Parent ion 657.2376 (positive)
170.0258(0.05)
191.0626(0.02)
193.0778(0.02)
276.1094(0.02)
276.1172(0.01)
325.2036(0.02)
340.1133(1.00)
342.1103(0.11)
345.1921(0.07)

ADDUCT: [2M+Na]+
FORMULA: C13H23N3O2S2
SMILES: CC(C)(C)c1nc(CNC(=O)NC(C)CS(C)=O)cs1
INSTRUMENT: Bruker timsTOF Pro 2
COLLISION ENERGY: 40 eV
CCS: 256.0
